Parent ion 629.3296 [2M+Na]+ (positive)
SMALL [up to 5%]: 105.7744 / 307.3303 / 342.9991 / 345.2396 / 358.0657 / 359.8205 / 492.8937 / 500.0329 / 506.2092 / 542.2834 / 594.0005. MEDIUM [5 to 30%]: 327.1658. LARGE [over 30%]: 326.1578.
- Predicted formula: C15H21N5O2
- Formula, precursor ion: C30H42N10NaO4+
- MS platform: Bruker timsTOF Pro 2
- CE: 40 eV
- Collision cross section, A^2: 239.9
